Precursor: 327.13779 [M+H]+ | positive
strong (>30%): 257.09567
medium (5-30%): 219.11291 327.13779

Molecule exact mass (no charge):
326.1300
Q: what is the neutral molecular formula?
C15H22N2O4S
Identify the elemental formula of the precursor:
C15H23N2O4S+
Q: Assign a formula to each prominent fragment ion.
257.09567 C11H17N2O3S+; 219.11291 C12H15N2O2+
Can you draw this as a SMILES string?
CC(C)S(=O)(=O)Nc1ccc2c(c1)OCC(C)(C)C(=O)N2C
Instrument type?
Orbitrap ID-X
Which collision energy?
20% (normalized)
